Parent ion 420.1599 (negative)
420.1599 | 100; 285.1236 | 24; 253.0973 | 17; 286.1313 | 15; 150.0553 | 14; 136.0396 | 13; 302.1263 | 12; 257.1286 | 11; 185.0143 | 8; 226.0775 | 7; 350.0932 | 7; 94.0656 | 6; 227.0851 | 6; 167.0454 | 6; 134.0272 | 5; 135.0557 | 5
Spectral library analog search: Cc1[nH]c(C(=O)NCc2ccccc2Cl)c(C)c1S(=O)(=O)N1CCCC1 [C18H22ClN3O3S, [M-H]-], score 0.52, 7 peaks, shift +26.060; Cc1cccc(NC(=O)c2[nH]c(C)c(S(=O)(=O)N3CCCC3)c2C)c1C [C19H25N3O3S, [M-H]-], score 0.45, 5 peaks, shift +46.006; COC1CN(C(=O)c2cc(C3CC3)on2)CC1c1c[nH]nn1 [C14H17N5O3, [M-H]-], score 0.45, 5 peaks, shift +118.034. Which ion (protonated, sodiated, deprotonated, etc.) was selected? [M-H]-. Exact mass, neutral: 421.1671. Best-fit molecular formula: C20H27N3O5S. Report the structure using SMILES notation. COc1ccc(OC)c(CNC(=O)c2[nH]c(C)c(S(=O)(=O)N3CCCC3)c2C)c1. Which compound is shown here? N-[(2,5-DIMETHOXYPHENYL)METHYL]-3,5-DIMETHYL-4-(PYRROLIDINE-1-SULFONYL)-1H-PYRROLE-2-CARBOXAMIDE. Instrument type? Orbitrap ID-X. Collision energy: stepped or merged NCE 20/45/60.
